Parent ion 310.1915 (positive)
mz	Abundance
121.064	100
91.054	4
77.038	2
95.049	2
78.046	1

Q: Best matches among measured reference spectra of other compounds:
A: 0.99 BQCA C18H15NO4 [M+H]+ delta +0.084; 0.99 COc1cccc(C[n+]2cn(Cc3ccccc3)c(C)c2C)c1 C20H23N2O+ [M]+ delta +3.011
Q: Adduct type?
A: [M+H]+
Q: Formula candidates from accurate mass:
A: C19H23N3O (+0.4 ppm), C11H25ClFN7 (-0.6 ppm), C9H21F2N9O (+1.7 ppm), C11H27N5O3S (+2.5 ppm); 7 CHNOPSFCl formulas within 5 ppm
Q: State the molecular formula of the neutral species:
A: C19H23N3O
Q: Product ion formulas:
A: 121.064 C8H9O+, 91.054 C7H7+
Q: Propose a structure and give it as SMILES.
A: CCCCn1c(NCc2ccc(OC)cc2)nc2ccccc21
Q: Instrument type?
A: Orbitrap ID-X
Q: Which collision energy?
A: NCE 60%
